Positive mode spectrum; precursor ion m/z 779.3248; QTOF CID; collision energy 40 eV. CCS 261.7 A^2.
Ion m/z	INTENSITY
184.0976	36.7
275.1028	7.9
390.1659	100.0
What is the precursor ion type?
[2M+H]+
Predicted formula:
C19H23N3O6
Which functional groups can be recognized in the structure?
carboxylic acid, amide, methoxy, benzene ring, pyrrolidine, pyrimidine
Putative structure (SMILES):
COc1cc2ncn(CCCC(=O)N3CCCC3C(=O)O)c(=O)c2cc1OC
